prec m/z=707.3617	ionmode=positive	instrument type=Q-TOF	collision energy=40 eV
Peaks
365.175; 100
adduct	[2M+Na]+
neutral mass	342.1856
formula	C19H23FN4O
rdbe	10
